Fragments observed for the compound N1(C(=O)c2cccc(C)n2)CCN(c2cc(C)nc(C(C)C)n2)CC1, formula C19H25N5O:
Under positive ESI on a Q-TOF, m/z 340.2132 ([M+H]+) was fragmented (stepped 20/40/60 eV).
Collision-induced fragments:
strong (>30%): 340.214 [C19H26N5O+] 92.050 [C6H6N+]
medium (5-30%): 189.103 [C11H13N2O+] 178.134 [C10H16N3+] 163.087 [C9H11N2O+] 159.092 [C10H11N2+] 120.045 [C7H6NO+] 119.061 [C7H7N2+]
weak (<5%): 322.203 [C19H24N5+] 162.103 [C9H12N3+] 65.039 188.119 [C11H14N3+] 132.081
